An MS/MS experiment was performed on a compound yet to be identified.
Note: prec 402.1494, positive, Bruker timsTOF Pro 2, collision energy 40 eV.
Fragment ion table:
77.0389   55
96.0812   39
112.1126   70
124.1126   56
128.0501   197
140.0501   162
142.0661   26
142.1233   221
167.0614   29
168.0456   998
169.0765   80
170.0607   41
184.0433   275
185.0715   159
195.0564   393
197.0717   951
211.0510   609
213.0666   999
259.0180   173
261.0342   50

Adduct [M+H]+ -> M = 402.1494 - 1.0073 = 401.1421 Da
134 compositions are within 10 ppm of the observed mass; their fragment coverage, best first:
C20H23N3O4S +3.0 ppm, 100%
C18H17F2N7O2 +2.4 ppm, 95%
C11H25FN7O4PS +2.7 ppm, 92%
C19H21FN5O2P +1.1 ppm, 91%
Of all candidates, C20H23N3O4S explains the product ions best (+3.0 ppm, RDBE 11).
Fragment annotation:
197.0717 C12H9N2O+, loss of C8H15NO3S
195.0564 C12H7N2O+, loss of C8H17NO3S
169.0765 C11H9N2+, loss of C9H15NO4S
142.1233 C8H16NO+, loss of C12H8N2O3S
124.1126 C8H14N+, loss of C12H10N2O4S
112.1126 C7H14N+, loss of C13H10N2O4S
96.0812 C6H10N+, loss of C14H14N2O4S
77.0389 C6H5+, loss of C14H19N3O4S; phenyl
What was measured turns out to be CCCC1(CO)CCN(S(=O)(=O)c2cnc3onc(-c4ccccc4)c3c2)C1, i.e. C20H23N3O4S.
Chiral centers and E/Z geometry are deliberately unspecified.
